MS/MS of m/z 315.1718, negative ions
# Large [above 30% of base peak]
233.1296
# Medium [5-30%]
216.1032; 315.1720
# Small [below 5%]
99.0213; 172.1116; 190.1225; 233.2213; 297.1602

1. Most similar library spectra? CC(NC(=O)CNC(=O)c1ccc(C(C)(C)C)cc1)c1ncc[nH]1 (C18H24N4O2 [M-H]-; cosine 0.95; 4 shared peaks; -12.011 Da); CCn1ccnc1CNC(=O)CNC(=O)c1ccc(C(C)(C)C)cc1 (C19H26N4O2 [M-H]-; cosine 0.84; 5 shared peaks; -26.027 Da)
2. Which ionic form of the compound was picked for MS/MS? [M-H]-
3. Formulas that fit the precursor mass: C10H26ClFN6O2 (+0.3 ppm), C11H24N8OS (-1.0 ppm), C18H24N2O3 (+1.2 ppm), C11H21FN8O2 (+6.1 ppm); 24 CHNOPSFCl formulas within 10 ppm
4. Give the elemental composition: C18H24N2O3
5. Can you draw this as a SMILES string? O=C(NCC(=O)NC(CO)CC#C)c1ccc(C(C)(C)C)cc1
6. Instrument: Bruker timsTOF Pro 2
7. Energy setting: 20/40/60 eV combined
8. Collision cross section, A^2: 189.4
